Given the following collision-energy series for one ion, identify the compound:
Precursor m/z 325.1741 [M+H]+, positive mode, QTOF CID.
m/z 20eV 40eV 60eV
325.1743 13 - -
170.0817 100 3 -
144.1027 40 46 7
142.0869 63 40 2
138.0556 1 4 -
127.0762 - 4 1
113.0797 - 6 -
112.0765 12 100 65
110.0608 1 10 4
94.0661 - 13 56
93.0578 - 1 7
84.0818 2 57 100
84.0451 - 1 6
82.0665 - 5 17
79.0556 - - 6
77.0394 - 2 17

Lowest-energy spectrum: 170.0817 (C8H12NO3+) on top. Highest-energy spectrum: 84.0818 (C5H10N+) on top.
{"fragments": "170.0817 C8H12NO3+; 144.1027 C7H14NO2+; 142.0869 C7H12NO2+; 112.0765 C6H10NO+; 84.0818 C5H10N+; 82.0665 C5H8N+", "formula": "C14H23F3N2O3", "smiles": "CCC(C)C(NC(=O)N1CCC(C(=O)OC)CC1)C(F)(F)F"}
